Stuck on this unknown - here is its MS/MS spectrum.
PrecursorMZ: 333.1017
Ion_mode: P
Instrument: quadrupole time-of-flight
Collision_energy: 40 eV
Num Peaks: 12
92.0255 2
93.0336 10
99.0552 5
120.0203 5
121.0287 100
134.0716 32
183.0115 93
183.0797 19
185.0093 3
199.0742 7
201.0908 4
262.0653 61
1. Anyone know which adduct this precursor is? [M+H]+
2. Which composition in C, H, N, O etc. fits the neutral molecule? C15H16N4O3S
3. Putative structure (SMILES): n1(CCC#N)nc(C)cc1NC(=O)c1ccc(S(C)(=O)=O)cc1
